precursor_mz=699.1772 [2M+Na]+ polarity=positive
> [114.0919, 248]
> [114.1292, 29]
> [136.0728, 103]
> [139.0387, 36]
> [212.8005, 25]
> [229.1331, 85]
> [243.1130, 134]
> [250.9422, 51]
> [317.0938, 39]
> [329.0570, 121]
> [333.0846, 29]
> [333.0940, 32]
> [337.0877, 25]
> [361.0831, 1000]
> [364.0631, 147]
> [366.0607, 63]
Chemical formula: C15H18N2O5S. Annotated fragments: 361.0831 C15H18N2NaO5S+; 329.0570 C14H14N2NaO4S+; 139.0387 C7H7O3+; 136.0728 C6H11NNaO+; 114.0919 C6H12NO+. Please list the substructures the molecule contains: carboxylic acid, methoxy, nitrile, sulfonamide, benzene ring, pyrrolidine. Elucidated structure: C(OC)C1(C(=O)O)CCCN1S(=O)(=O)Cc1cccc(C#N)c1. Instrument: Bruker timsTOF Pro 2. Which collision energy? 60 eV. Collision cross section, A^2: 238.3.
